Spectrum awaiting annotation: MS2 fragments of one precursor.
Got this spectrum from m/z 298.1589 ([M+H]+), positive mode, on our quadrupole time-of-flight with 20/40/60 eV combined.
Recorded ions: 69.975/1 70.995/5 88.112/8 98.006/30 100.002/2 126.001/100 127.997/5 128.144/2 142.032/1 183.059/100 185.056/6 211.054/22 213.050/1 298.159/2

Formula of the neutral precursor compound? C14H23N3O2S
Structure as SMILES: Cc1cc(C(=O)NC(C)(C)C(=O)NCC(C)(C)C)ns1
